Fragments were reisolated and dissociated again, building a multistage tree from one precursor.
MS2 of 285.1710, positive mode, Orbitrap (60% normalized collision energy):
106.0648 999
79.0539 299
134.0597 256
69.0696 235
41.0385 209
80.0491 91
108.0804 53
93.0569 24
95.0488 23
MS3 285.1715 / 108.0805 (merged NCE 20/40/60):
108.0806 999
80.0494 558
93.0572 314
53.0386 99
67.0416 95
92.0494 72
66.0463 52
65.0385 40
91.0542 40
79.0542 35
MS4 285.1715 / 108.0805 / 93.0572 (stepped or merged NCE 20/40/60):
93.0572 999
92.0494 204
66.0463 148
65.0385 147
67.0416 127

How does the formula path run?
C16H21N4O+, minus C9H11N3O gives C7H10N+, minus CH3 gives C6H7N+
1. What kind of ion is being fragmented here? [M+H]+
2. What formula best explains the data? C16H20N4O
3. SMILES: CC(C1CC1)n1cc(NC(=O)c2cc[nH]c2C2CC2)cn1
